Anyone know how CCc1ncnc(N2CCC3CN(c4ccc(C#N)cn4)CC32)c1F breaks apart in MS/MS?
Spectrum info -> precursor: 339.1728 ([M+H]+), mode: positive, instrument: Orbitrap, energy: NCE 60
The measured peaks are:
+++ >30%: 220.1247, 198.1025, 170.0713, 154.0773, 142.0774, 132.0555, 79.0540, 67.0540
++ 5-30%: 194.1088, 192.0932, 143.0603, 140.0618, 127.0664, 121.0395, 120.0554, 77.0384
